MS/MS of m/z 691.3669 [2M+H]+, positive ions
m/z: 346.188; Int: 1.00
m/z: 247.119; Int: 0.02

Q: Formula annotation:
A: C17H23N5O3
Q: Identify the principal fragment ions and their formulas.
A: 346.188 C17H24N5O3+
Q: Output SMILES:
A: O=C(N1CCCC1)C1(O)CCCN(Cc2cc(=O)n3nccc3[nH]2)C1
Q: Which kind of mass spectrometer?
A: Bruker timsTOF Pro 2
Q: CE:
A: 40 eV
Q: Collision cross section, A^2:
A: 255.6
